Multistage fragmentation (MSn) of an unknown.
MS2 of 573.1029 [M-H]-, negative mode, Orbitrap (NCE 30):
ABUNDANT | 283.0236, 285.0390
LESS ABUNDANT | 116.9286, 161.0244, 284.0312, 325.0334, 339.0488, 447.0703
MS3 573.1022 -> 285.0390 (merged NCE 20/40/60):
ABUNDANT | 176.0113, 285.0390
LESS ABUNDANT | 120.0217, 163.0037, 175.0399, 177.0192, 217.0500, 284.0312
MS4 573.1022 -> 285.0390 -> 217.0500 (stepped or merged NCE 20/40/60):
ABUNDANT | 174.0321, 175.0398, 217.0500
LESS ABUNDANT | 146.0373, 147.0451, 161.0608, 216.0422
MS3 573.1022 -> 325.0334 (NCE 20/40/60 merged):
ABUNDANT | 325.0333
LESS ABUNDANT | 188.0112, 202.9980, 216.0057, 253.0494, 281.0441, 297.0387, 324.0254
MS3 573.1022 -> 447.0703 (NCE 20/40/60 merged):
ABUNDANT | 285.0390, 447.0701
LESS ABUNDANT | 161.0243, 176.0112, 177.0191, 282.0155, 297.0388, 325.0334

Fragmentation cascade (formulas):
C30H21O12- -(C15H12O6)-> C15H9O6- -(C3O2)-> C12H9O4-
C30H21O12- -(C13H12O5)-> C17H9O7-
C30H21O12- -(C6H6O3)-> C24H15O9-
formula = C30H22O12
smiles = O=C1Oc2cc(O)c3c(c2C12c1c(O)cc(O)cc1OC2c1ccc(O)c(O)c1)OC(c1ccc(O)c(O)c1)C(O)C3
